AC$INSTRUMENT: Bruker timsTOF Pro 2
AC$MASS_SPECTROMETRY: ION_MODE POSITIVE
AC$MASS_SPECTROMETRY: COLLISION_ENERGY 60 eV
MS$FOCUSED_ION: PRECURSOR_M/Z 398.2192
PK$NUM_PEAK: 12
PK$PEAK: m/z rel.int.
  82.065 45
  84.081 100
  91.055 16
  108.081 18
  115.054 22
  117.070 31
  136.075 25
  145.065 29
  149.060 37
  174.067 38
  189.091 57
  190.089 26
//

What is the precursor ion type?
[M+H]+
Ion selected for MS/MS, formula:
C21H28N5O3+
Peak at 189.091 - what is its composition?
C12H13O2+
Precursor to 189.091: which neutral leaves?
C9H15N5O
What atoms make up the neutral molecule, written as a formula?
C21H27N5O3
What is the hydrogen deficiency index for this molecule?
11
Structural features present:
amide, secondary amine, benzene ring, piperidine, pyrrolidine
Which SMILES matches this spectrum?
c1cc2c(c(C3CCCN3C(=O)c3nnn(C4CCNCC4)c3C)c1)OCCO2
